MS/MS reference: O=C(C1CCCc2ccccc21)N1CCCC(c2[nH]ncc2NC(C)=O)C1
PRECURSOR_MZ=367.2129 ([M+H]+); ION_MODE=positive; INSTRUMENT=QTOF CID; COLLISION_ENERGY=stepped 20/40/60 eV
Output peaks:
70.0652 5 C4H8N+
91.0543 25 C7H7+
116.0623 5 C9H8+
121.0764 4 C7H9N2+
129.0701 5 C10H9+
131.0861 100 C10H11+
133.0785 6
140.0823 5 C6H10N3O+
150.1032 10 C8H12N3+
167.1297 11 C8H15N4+
180.1138 7 C9H14N3O+
191.1296 11 C10H15N4+
192.1141 7 C10H14N3O+
209.1405 88 C10H17N4O+
325.2021 7 C19H25N4O+
367.2136 86 C21H27N4O2+
CCS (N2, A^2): 185.2
